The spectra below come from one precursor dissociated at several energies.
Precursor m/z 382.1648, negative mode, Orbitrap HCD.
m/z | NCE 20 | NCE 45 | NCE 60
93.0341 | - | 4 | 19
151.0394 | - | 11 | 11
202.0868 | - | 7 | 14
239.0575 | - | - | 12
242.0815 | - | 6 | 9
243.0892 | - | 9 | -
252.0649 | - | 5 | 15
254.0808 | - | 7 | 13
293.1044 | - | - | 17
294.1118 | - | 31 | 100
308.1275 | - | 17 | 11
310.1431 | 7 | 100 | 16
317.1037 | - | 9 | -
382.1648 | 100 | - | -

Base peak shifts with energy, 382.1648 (C22H24NO5-) first, then 294.1118 (C18H16NO3-) at the top of the ramp.
Q: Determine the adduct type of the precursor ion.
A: [M-H]-
Q: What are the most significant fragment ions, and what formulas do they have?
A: 310.1431 C19H20NO3-; 308.1275 C19H18NO3-; 294.1118 C18H16NO3-; 293.1044 C18H15NO3-; 254.0808 C15H12NO3-; 252.0649 C15H10NO3-; 239.0575 C14H9NO3-; 202.0868 C12H12NO2-
Q: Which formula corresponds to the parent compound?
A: C22H25NO5
Q: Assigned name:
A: peniprequinolone
Q: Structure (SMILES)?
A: COc1ccc(C2(O)c3c(ccc(CC=C(C)C)c3O)NC(=O)C2OC)cc1
